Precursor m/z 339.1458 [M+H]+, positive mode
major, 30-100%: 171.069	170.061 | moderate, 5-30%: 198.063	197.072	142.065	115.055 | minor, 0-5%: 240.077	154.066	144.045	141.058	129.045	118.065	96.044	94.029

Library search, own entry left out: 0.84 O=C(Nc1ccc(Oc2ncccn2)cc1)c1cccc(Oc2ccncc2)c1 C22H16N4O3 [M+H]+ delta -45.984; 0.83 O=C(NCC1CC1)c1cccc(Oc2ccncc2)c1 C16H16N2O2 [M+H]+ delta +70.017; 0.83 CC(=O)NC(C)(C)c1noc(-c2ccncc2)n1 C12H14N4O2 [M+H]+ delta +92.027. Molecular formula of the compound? C18H18N4O3. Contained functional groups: amide, benzene ring, pyridine. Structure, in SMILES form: CC(=O)NC(C)(C)c1noc(-c2cccc(Oc3ccncc3)c2)n1. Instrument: Bruker timsTOF Pro 2. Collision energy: 60 eV. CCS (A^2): 193.8.
